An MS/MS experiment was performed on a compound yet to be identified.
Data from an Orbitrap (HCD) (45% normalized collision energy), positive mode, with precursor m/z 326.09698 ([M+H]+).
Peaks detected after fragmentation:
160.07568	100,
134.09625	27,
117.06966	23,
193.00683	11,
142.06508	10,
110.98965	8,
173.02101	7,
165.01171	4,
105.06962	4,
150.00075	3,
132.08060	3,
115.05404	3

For [M+H]+ the neutral molecule weighs 326.09698 - 1.0073 = 325.0897.
34 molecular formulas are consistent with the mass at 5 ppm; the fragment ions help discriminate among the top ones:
C14H16FN3O3S +0.2 ppm, 97%
C9H17ClFN7OS +2.8 ppm, 95%
C17H15N3O2S +3.7 ppm, 97%
Coverage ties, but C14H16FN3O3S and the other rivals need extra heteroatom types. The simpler C17H15N3O2S is right (+3.7 ppm; RDBE 12).
Observed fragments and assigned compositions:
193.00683 C8H5N2O2S+, loss of C9H11N
165.01171 C7H5N2OS+, loss of C10H11NO
160.07568 C10H10NO+, loss of C7H6N2OS
150.00075 C7H4NOS+, loss of C10H12N2O
142.06508 C10H8N+, loss of C7H8N2O2S
134.09625 C9H12N+, loss of C8H4N2O2S
117.06966 C9H9+, loss of C8H7N3O2S
105.06962 C8H9+, loss of C9H7N3O2S
Fragments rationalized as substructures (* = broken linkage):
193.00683 *C(=O)Cc1nnc(-c2ccsc2)o1
165.01171 *Cc1nnc(-c2ccsc2)o1
160.07568 *C(=O)N1CCc2ccccc2C1
134.09625 *N1CCc2ccccc2C1
The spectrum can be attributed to 1-(1,2,3,4-TETRAHYDROISOQUINOLIN-2-YL)-2-[5-(THIOPHEN-3-YL)-1,3,4-OXADIAZOL-2-YL]ETHAN-1-ONE, C17H15N3O2S, O=C(Cc1nnc(-c2ccsc2)o1)N1CCc2ccccc2C1.
